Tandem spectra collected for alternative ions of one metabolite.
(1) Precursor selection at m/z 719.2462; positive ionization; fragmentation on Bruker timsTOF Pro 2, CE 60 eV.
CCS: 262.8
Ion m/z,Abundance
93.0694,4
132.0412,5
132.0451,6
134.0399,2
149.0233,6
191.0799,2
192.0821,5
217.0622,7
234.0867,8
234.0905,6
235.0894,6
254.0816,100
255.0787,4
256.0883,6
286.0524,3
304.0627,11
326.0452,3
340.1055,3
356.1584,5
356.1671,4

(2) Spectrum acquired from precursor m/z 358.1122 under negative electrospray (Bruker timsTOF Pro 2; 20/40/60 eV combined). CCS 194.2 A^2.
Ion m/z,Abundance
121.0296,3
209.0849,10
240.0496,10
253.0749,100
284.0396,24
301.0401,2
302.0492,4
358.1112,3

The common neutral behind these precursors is 359.1195 from 719.2462 as [2M+H]+, 359.1195 from 358.1122 as [M-H]-.
{"formula": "C19H21NO4S", "fragments": "from the [2M+H]+ precursor, 304.0627 C15H14NO4S+; 254.0816 C15H12NO3+; 192.0821 C14H10N+; 149.0233 C8H5O3+; 132.0451 C8H6NO+", "smiles": "CC(C)(C)S(=O)Cc1cccc(NC(=O)c2ccc(C(=O)O)cc2)c1"}
